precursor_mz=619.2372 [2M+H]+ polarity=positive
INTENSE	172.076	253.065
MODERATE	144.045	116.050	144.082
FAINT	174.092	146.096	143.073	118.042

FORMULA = C14H19N3O3S
SMILES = NS(=O)(=O)N(Cc1ccc(C(=O)NC2CC2)cc1)C1CC1
INSTRUMENT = Bruker timsTOF Pro 2
COLLISION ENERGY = 60 eV
CCS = 229.2
